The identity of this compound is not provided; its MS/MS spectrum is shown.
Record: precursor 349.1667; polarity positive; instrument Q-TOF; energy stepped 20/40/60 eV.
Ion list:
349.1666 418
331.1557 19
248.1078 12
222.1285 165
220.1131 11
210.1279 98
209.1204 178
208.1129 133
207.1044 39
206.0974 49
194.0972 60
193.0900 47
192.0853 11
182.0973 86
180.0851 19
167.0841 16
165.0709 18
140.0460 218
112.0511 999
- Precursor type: [M+H]+
- Neutral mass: 348.1586
- The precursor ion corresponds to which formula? C20H21N4O2+
- How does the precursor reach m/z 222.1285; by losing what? C4H5N3O2
- What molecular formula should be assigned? C20H20N4O2
- DBE: 13
- SMILES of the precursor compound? c1cc(-c2ccccc2)cc2c1N(C(=O)Cn1ncn(C)c1=O)CCC2
